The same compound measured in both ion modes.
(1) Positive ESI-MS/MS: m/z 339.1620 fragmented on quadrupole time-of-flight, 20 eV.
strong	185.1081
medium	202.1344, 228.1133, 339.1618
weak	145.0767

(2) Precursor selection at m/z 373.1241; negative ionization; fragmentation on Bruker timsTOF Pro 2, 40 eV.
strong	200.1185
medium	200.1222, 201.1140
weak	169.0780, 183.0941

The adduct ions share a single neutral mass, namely 338.1547 from 339.1620 as [M+H]+; 338.1547 from 373.1241 as [M+Cl]-.
FORMULA	C19H19FN4O
FRAGMENTS	from the [M+H]+ precursor, 228.1133 C13H14N3O+, 202.1344 C12H16N3+
SMILES	CCC(NC(=O)Nc1ccc(F)cc1)c1nc(-c2ccccc2)c[nH]1
